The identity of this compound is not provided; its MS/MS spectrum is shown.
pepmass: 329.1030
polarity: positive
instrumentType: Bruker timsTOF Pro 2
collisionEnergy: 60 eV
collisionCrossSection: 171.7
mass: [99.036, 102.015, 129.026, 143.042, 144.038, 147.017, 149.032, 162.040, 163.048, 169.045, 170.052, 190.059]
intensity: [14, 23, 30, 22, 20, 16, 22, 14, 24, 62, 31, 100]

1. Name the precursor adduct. [M+H]+
2. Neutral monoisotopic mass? 328.0947
3. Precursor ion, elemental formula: C14H13F4N4O+
4. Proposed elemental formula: C14H12F4N4O
5. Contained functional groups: amide; benzene ring; pyrimidine; trifluoromethyl; aryl fluoride
6. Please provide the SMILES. CN(CC(=O)Nc1cccc(F)c1)c1nccc(C(F)(F)F)n1
